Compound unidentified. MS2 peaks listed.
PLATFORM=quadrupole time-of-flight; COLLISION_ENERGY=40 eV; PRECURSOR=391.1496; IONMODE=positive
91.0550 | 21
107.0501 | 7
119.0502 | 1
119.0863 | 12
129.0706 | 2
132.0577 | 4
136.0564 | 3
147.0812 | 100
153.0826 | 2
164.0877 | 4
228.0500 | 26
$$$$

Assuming [M+H]+, what neutral mass results? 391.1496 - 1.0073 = 390.1423 Da.
137 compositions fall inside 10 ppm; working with C20H23FN2O3S (+2.5 ppm; RDBE 10).
Sub-formulas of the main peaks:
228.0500 C10H11FNO2S+, loss of C10H13NO
164.0877 C10H11FN+, loss of C10H13NO3S
Possible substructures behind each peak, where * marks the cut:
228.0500 *Cc1ccc(N2CCCS2(=O)=O)c(F)c1
The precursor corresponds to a C20H23FN2O3S species with structure O=S1(=O)CCCN1c1ccc(CNC2CCCOc3ccccc32)cc1F.
